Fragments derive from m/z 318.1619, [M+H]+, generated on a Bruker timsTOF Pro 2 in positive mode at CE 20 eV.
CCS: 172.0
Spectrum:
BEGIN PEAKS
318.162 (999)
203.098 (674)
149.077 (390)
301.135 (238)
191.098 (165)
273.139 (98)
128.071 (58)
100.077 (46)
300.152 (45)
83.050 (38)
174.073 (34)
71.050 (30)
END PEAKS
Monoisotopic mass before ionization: 317.1540. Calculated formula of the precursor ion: C17H21FN3O2+. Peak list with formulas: 301.135 C17H18FN2O2+, 300.152 C17H19FN3O+, 273.139 C16H18FN2O+, 203.098 C12H12FN2+, 191.098 C11H12FN2+, 149.077 C10H10F+, 100.077 C5H10NO+, 83.050 C5H7O+. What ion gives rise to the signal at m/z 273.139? C16H18FN2O+. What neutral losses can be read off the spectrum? H3N (ammonia) to 301.135; H2O (water) to 300.152. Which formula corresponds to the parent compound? C17H20FN3O2. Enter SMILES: Cc1ccc(F)cc1C1(c2noc(C3OCCC3CN)n2)CC1. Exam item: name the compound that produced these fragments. 1-[(2S,3S)-2-{3-[1-(5-fluoro-2-methylphenyl)cyclopropyl]-1,2,4-oxadiazol-5-yl}oxolan-3-yl]methanamine.
